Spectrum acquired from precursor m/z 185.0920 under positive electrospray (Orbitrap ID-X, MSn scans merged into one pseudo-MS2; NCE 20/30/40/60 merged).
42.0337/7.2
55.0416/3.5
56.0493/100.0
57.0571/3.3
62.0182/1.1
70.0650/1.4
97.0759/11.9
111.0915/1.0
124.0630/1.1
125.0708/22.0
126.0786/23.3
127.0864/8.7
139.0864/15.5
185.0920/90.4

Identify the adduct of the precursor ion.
[M+H]+
Possible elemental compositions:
C8H12N2O3 (-0.4 ppm), C6H14F2N2S (+0.8 ppm)
Based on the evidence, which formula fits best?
C8H12N2O3
Fragment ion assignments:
139.0864 C7H11N2O+, 127.0864 C6H11N2O+, 126.0786 C6H10N2O+, 125.0708 C6H9N2O+, 97.0759 C5H9N2+
Substructures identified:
carboxylic acid, pyrazole
Suggested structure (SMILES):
Cc1nn(C)c(C)c1OCC(=O)O
